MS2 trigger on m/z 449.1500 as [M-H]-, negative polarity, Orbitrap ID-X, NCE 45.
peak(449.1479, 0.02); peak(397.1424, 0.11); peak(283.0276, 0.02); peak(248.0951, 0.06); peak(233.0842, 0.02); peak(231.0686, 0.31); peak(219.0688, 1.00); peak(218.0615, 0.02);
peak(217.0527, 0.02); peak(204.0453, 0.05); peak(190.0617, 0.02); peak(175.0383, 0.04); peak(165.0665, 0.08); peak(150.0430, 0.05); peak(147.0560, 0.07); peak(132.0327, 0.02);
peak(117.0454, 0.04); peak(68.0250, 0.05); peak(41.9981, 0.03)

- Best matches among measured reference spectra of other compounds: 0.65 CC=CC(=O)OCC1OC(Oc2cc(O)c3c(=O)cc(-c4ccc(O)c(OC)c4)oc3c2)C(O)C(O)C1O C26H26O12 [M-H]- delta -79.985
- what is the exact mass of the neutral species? 450.1571
- State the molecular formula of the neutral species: C23H23ClN6O2
- Compound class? Azoles / Triazoles
- Notes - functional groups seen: amide; methoxy; benzene ring; pyrrolidine; imidazole; aryl chloride
- Name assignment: Nemorexant
- What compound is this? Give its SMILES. COc1ccc(-n2nccn2)c(C(=O)N2CCCC2(C)c2nc3c(C)c(Cl)ccc3[nH]2)c1
